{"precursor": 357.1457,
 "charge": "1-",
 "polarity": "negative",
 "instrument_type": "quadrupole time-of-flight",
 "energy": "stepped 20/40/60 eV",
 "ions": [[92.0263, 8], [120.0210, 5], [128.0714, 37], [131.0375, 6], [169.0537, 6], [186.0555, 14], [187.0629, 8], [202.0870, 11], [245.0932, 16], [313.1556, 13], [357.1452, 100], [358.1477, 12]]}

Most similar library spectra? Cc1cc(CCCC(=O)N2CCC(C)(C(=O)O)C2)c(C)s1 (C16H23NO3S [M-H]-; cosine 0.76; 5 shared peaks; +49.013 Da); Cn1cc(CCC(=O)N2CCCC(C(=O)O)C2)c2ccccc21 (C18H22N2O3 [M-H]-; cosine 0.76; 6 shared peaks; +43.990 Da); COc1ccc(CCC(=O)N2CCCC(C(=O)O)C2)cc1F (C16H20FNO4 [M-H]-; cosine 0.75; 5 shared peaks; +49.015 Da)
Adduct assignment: [M-H]-
Candidate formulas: C19H22N2O5 (+0.3 ppm), C12H28ClN4O4P (-1.9 ppm), C12H27FN4O3S2 (+5.9 ppm), C14H20F2N6O3 (-9.8 ppm), C11H22F3N6O2P (+10.0 ppm); 76 CHNOPSFCl formulas within 10 ppm
Suggest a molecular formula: C19H22N2O5
Give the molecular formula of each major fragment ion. 245.0932 C13H13N2O3-; 186.0555 C11H8NO2-; 128.0714 C6H10NO2-
Contained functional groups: carboxylic acid, amide, methoxy, benzene ring, pyrrolidine
Connectivity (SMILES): COc1ccc(-c2cnc(CCC(=O)N3CCC(C)(C(=O)O)C3)o2)cc1
